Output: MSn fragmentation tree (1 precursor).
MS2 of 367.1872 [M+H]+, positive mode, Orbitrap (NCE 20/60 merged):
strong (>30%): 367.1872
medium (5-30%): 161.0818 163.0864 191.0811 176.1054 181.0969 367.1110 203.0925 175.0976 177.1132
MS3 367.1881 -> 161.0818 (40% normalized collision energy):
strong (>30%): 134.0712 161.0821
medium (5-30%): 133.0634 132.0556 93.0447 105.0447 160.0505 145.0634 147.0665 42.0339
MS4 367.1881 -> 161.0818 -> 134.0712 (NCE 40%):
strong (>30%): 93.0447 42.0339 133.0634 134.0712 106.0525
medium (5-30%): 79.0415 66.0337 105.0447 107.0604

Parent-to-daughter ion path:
C19H23N6O2+ -(C11H14N2O2)-> C8H9N4+ -(CHN)-> C7H8N3+
Suggest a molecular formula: C19H22N6O2
Exam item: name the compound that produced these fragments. N-[2-(dimethylamino)-1H-1,3-benzodiazol-5-yl]-5-(morpholin-4-yl)pyridine-3-carboxamide
Which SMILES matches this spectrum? CN(C)c1nc2ccc(NC(=O)c3cncc(N4CCOCC4)c3)cc2[nH]1
